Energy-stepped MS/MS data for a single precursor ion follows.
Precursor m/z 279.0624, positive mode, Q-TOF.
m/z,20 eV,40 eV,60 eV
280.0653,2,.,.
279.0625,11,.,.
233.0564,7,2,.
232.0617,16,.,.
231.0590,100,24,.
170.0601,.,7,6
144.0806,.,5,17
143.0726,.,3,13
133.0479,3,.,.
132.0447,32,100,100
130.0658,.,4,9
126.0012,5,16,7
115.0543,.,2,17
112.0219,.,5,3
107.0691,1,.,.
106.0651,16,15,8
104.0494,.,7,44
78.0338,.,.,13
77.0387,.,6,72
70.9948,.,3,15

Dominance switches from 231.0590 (C12H11N2OS+) to 132.0447 (C8H6NO+) across the collision energy range.
{"adduct": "[M+H]+", "fragments": "231.0590 C12H11N2OS+; 132.0447 C8H6NO+; 126.0012 C5H4NOS+; 106.0651 C7H8N+; 104.0494 C7H6N+; 77.0387 C6H5+", "formula": "C13H14N2OS2", "smiles": "CSCc1ccccc1NC(=O)c1scnc1C"}
